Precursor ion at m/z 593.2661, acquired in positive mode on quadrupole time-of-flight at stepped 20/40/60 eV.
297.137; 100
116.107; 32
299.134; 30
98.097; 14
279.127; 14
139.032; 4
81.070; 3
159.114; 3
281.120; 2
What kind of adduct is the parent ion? [2M+H]+. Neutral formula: C15H21ClN2O2. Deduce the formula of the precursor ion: C30H43Cl2N4O4+. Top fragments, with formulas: 297.137 C15H22ClN2O2+; 116.107 C6H14NO+; 98.097 C6H12N+. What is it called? 1-[(1R)-1-(2-chlorophenyl)ethyl]-3-{[(1R,2S)-2-hydroxycyclopentyl]methyl}urea. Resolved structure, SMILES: CC(NC(=O)NCC1CCCC1O)c1ccccc1Cl.
